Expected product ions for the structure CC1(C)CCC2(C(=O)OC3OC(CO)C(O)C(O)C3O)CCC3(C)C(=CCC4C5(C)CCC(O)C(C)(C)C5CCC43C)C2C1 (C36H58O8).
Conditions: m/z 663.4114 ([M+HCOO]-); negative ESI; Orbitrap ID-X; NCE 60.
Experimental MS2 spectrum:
# & mz & Abundance & label \\
1 & 44.998 & 15 & CHO2- \\
2 & 59.013 & 6 & C2H3O2- \\
3 & 455.353 & 100 & C30H47O3- \\
